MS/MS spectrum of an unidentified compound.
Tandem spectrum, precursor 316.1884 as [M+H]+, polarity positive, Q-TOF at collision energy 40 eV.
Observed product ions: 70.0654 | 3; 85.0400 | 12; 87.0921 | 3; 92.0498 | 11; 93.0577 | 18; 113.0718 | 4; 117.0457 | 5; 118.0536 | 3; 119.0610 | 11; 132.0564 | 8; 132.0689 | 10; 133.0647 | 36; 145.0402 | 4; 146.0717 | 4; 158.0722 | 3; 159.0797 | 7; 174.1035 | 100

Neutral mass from [M+H]+: 316.1884 - 1.0073 = 315.1811 Da.
10 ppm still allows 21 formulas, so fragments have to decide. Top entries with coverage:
C17H24F3NO +0.4 ppm, 70%
C15H21N7O +1.2 ppm, 100%
C12H22FN7O2 -2.5 ppm, 49%
C13H26N5O2P -4.1 ppm, 49%
C19H25NO3 -7.4 ppm, 71%
The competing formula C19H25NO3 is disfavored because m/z 85.0400, explained by C15H21N7O as C3H5N2O+, is not a subformula ion of it.
Record: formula C15H21N7O; mass accuracy +1.2 ppm; RDBE 9; chosen by fragment support.
Assigned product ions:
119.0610 C7H7N2+, loss of C8H15N5O
113.0718 C5H9N2O+, loss of C10H13N5
93.0577 C6H7N+, loss of C9H15N6O
92.0498 C6H6N+, loss of C9H16N6O
85.0400 C3H5N2O+, loss of C12H17N5
70.0654 C4H8N+, loss of C11H14N6O; pyrrolinium (proline/pyrrolidine immonium)
Pieces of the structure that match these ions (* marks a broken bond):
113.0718 *C(=O)N1CCC(N)C1
Record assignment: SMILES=CCC(Nc1nnnn1-c1ccccc1)C(=O)N1CCC(N)C1; formula=C15H21N7O
